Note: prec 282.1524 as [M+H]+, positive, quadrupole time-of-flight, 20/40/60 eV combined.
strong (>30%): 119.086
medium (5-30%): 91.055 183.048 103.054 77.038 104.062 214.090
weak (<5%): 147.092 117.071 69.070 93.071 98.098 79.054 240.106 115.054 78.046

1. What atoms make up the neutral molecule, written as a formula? C15H23NO2S
2. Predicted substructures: sulfonamide, benzene ring
3. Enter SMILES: Cc1cc(C)c(S(=O)(=O)N(C)C(C)C2CC2)c(C)c1
